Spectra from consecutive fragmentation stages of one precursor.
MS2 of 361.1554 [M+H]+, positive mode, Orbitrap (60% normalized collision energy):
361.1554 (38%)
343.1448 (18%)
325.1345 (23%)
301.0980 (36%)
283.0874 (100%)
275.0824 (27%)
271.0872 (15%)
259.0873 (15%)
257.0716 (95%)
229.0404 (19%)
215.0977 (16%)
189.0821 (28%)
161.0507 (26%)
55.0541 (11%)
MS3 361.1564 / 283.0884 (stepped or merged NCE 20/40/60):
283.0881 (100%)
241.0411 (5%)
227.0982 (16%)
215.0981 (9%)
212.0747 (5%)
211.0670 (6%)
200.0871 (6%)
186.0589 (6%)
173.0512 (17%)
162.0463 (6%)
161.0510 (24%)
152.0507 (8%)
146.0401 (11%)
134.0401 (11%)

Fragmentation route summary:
C19H22FN2O4+, minus C3H10O2 gives C16H12FN2O2+
What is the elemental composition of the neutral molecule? C19H21FN2O4. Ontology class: Organoheterocyclic compounds > Quinolines and derivatives > Quinoline carboxylic acids. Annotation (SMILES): CC1CCc2c(N3CCC(O)CC3)c(F)cc3c(=O)c(C(=O)O)cn1c23. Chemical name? nadifloxacin.
